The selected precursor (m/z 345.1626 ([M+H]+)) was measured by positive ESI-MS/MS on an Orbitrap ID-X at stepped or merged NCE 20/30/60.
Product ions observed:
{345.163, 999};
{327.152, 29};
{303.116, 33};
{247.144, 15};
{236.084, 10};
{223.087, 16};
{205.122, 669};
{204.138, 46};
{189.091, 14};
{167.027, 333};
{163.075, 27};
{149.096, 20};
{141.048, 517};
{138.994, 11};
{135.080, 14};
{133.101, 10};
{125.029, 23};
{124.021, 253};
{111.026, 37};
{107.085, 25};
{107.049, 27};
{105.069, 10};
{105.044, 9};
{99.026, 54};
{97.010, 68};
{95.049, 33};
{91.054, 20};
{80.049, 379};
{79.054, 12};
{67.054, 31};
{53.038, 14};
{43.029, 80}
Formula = C19H24N2O2S
Smiles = Cc1ccsc1C=NNC(=O)c1cc(C(C)C)cc(C(C)C)c1O
